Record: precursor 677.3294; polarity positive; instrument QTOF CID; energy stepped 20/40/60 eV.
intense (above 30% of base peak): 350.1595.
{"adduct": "[2M+Na]+", "formula": "C17H21N5O2"}
